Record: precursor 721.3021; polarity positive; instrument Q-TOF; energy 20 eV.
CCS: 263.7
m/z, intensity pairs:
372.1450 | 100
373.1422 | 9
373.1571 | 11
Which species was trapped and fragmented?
[2M+Na]+
If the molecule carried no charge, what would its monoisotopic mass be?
349.1572
Formula:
C16H23N5O2S
